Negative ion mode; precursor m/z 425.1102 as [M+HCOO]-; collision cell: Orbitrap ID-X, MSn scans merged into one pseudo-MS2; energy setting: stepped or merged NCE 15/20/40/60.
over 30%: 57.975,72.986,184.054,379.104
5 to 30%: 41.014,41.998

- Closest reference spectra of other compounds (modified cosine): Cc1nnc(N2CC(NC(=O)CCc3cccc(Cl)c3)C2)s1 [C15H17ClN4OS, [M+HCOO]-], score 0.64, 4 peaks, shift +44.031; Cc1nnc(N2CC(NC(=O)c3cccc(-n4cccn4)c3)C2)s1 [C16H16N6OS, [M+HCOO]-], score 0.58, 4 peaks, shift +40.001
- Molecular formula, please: C17H18F2N4O2S
- Assign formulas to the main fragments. 379.104 C17H17F2N4O2S-, 184.054 C7H10N3OS-, 41.998 CNO-, 41.014 CHN2-
- What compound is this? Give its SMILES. c1(NC(=O)NC2CC2c2c(F)cccc2F)nnc(C2CCOCC2)s1
